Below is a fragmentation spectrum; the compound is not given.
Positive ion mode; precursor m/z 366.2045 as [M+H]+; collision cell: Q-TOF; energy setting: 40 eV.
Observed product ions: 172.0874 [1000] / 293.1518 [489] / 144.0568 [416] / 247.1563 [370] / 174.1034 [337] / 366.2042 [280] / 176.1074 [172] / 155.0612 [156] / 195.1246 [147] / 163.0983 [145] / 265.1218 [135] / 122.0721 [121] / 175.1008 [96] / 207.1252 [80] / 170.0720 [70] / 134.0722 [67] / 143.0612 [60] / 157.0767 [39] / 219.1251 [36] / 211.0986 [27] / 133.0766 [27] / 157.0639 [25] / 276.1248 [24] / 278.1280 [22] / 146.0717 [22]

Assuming [M+H]+, subtracting the adduct gives 366.2045 - 1.0073 = 365.1972 Da for the neutral.
My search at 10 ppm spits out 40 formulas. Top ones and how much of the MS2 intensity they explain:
C16H24FN7O2 -0.9 ppm, 86%
C19H23N7O +2.2 ppm, 97%
C17H28N5O2P -2.3 ppm, 86%
C16H27N7OS -7.0 ppm, 81%
The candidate C19H23N7O wins on explained fragment intensity; error +2.2 ppm, RDBE 12.
How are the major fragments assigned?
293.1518 C16H17N6+, loss of C3H7NO
247.1563 C13H19N4O+, loss of C6H5N3
195.1246 C9H15N4O+, loss of C10H9N3
174.1034 C10H12N3+, loss of C9H12N4O
172.0874 C10H10N3+, loss of C9H14N4O
155.0612 C10H7N2+, loss of C9H17N5O
144.0568 C8H6N3+, loss of C11H18N4O
Putative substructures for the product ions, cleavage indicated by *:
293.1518 *c1nc(C)c(C)c(N2CCC(Nc3cccc(C#N)n3)C2)n1
247.1563 *C1CCN(c2nc(C(=O)N(C)C)nc(C)c2C)C1
195.1246 *N(*)c1nc(C(=O)N(C)C)nc(C)c1C
172.0874 *CCC(C*)Nc1cccc(C#N)n1
Annotated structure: 4-[(3R)-3-[(6-cyanopyridin-2-yl)amino]pyrrolidin-1-yl]-N,N,5,6-tetramethylpyrimidine-2-carboxamide (C19H23N7O), Cc1nc(C(=O)N(C)C)nc(N2CCC(Nc3cccc(C#N)n3)C2)c1C
